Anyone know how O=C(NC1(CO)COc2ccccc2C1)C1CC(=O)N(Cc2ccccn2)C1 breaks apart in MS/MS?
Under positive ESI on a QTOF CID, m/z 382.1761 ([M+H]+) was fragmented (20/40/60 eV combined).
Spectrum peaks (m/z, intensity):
382.1768	1.000
364.1647	0.067
256.0970	0.037
221.0929	0.048
203.0823	0.244
202.0983	0.070
185.0718	0.029
175.0868	0.052
147.0921	0.036
145.0655	0.112
133.0655	0.293
121.0766	0.484
109.0765	0.056
107.0495	0.108
105.0701	0.115
92.0497	0.477
